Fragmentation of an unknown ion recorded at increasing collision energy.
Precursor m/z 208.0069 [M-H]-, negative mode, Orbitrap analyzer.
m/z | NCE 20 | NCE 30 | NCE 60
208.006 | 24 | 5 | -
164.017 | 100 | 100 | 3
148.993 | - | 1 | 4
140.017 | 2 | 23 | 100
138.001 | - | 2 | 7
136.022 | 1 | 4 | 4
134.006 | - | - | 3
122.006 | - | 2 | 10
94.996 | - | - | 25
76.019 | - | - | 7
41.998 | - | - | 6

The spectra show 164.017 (C8H6NOS-) as the strongest signal at low energy, with 140.017 (C6H6NOS-) taking its place at high energy.
1. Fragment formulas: 164.017 C8H6NOS-; 140.017 C6H6NOS-; 122.006 C6H4NS-
2. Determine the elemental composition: C9H7NO3S
3. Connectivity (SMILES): O=C1CSc2cc(C(=O)O)ccc2N1
